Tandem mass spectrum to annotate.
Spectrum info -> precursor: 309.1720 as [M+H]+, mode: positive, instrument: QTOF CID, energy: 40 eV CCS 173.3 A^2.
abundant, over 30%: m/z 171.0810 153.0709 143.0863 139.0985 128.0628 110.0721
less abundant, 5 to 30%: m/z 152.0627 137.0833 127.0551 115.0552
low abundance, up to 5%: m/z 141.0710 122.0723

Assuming [M+H]+, subtracting the adduct gives 309.1720 - 1.0073 = 308.1647 Da for the neutral.
Of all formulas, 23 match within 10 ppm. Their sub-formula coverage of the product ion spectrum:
C15H21FN4O2 -0.4 ppm, 87%
C8H21FN10S -2.6 ppm, 90%
C18H20N4O +3.3 ppm, 100%
C8H18F2N10O +4.6 ppm, 98%
C11H17FN10 +8.3 ppm, 92%
Formula C18H20N4O matches the most product ion signal (+3.3 ppm, 11 rings plus double bonds).
Diagnostic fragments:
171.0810 C12H11O+, loss of C6H10N4
153.0709 C12H9+, loss of C6H12N4O
143.0863 C11H11+, loss of C7H10N4O
139.0985 C6H11N4+, loss of C12H10O
128.0628 C10H8+, loss of C8H13N4O
115.0552 C9H7+, loss of C9H14N4O
110.0721 C5H8N3+, loss of C13H13NO
Each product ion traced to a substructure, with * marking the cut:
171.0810 *C(=O)C1CC12CCc1ccccc12
143.0863 *C1CC12CCc1ccccc12
139.0985 *N1CCC(c2nnc[nH]2)C1
128.0628 *CC1(*)CCc2ccccc21
Note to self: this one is C1C(c2nnc[nH]2)CCN1C(=O)C1CC12CCc1ccccc12, C18H20N4O.
